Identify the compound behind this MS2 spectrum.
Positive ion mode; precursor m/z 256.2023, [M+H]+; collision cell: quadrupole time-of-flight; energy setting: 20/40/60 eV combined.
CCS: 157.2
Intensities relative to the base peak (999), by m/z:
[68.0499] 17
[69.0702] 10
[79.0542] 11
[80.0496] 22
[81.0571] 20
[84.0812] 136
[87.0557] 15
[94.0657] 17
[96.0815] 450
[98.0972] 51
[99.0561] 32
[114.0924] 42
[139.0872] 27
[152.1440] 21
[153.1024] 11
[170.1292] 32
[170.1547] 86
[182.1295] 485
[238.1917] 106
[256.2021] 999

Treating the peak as [M+H]+ leaves a neutral of 256.2023 - 1.0073 = 255.1950 Da.
At 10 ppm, C13H25N3O2 stands as the lone formula (error +1.4 ppm, RDBE 3).
Formulas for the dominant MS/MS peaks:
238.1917 C13H24N3O+, loss of water (H2O)
182.1295 C9H16N3O+, loss of C4H10O
170.1547 C10H20NO+, loss of C3H6N2O
96.0815 C6H10N+, loss of C7H16N2O2
84.0812 C5H10N+, loss of C8H16N2O2; tetrahydropyridinium (piperidine type)
Annotation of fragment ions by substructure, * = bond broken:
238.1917 *C(C)(C)CCN1CCCC(N2CCNC2=O)C1
182.1295 *CN1CCCC(N2CCNC2=O)C1
170.1547 *C1CCCN(CCC(C)(C)O)C1
96.0815 *CN1CCCC(*)C1
Best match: 1-[1-(3-hydroxy-3-methylbutyl)piperidin-3-yl]imidazolidin-2-one (C13H25N3O2), SMILES C1CCN(CCC(C)(C)O)CC1N1CCNC1=O
